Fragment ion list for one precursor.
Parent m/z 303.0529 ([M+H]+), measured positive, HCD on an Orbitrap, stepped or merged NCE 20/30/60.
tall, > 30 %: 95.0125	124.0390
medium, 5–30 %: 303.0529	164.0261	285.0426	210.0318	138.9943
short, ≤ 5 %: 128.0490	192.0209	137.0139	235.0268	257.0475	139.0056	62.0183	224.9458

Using [M+H]+, the arithmetic 303.0529 - 1.0073 gives 302.0456 Da for M.
Mass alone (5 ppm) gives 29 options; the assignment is C15H11ClN2O3, error -0.7 ppm, RDBE 11.
Annotated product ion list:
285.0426 C15H10ClN2O2+, loss of water (H2O)
164.0261 C9H7ClN+, loss of C6H5NO3
124.0390 C6H6NO2+, loss of C9H6ClNO
95.0125 C5H3O2+, loss of C10H9ClN2O
Candidate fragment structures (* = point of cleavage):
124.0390 *CNC(=O)c1ccco1
95.0125 *C(=O)c1ccco1
Verdict: C(NC(=O)c1ccco1)c1cc(-c2ccc(Cl)cc2)on1 (formula C15H11ClN2O3).
